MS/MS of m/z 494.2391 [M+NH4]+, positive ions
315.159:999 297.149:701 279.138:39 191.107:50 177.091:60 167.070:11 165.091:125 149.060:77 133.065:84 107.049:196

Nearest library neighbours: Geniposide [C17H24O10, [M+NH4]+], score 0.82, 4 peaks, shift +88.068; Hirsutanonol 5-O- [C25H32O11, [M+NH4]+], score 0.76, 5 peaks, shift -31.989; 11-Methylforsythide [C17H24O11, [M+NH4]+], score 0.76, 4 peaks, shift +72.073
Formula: C25H32O9
Compound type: Diarylheptanoids / Linear diarylheptanoids
What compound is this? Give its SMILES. O=C(CCc1ccc(O)cc1)CC(CCc1ccc(O)cc1)OC1OC(CO)C(O)C(O)C1O
Which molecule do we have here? 1,7-bis(4-hydroxyphenyl)-5-[(2R,3R,4S,5S,6R)-3,4,5-trihydroxy-6-(hydroxymethyl)oxan-2-yl]oxyheptan-3-one
What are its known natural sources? Betula platyphylla, Betula pendula, Alnus japonica, among others
Instrument: Orbitrap ID-X
CE: NCE 15%
